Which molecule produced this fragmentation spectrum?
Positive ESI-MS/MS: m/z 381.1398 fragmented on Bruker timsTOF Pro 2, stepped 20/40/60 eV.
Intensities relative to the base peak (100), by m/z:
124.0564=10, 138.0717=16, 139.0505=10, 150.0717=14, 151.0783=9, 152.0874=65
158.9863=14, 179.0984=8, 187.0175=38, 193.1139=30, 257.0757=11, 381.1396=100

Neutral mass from [M+H]+: 381.1398 - 1.0073 = 380.1325 Da.
With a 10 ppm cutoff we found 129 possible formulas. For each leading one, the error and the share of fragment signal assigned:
C18H25N2O3PS +0.5 ppm, 100%
C17H19ClF2N6 -0.7 ppm, 100%
C17H21FN4O3S +1.8 ppm, 100%
NOTE: C17H21FN4O3S and C17H19ClF2N6 tie on coverage -> reporting C17H21FN4O3S (+1.8 ppm, RDBE 9)
Observed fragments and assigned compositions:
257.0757 C11H14FN2O2S+, loss of C6H8N2O
193.1139 C11H14FN2+, loss of C6H8N2O3S
187.0175 C6H7N2O3S+, loss of C11H15FN2
158.9863 C4H3N2O3S+, loss of C13H19FN2
152.0874 C9H11FN+, loss of C8H11N3O3S
150.0717 C9H9FN+, loss of C8H13N3O3S
138.0717 C8H9FN+, loss of C9H13N3O3S
Fragment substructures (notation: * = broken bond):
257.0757 *S(=O)(=O)N1CCN(c2ccccc2F)C(C)C1
193.1139 *N1CCN(c2ccccc2F)C(C)C1
187.0175 *S(=O)(=O)c1cnn2c1OCCC2
Answer: C17H21FN4O3S, CC1CN(S(=O)(=O)c2cnn3c2OCCC3)CCN1c1ccccc1F
